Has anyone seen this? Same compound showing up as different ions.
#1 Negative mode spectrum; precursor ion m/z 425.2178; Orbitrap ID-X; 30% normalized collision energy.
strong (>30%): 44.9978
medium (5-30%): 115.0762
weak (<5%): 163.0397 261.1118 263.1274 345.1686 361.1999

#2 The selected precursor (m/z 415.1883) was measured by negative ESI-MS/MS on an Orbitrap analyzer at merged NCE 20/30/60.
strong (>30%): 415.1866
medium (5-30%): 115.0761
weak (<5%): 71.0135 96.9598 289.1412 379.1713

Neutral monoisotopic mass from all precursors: 380.2196 from 425.2178 as [M+HCOO]-, 380.2189 from 415.1883 as [M+Cl]-.
{"formula": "C21H32O6", "fragments": "from the [M+HCOO]- precursor, 115.0762 C6H11O2-, 44.9978 CHO2-", "class": "Organoheterocyclic compounds / Naphthofurans", "smiles": "CCCCCC(=O)OC1C=C2C(=O)OCC2(O)C2(C)CCC(O)C(C)(C)C12"}
